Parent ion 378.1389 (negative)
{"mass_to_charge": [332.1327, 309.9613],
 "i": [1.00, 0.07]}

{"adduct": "[M+HCOO]-", "neutral_mass": "333.1401", "formula": "C16H17F2N5O", "fragments": "332.1327 C16H16F2N5O-", "groups": "urea; benzene ring; piperazine; aryl fluoride", "smiles": "Cc1ccc(N2CCN(C(=O)Nc3cc(F)cc(F)c3)CC2)nn1", "instrument": "Orbitrap ID-X", "collision_energy": "15% (normalized)"}
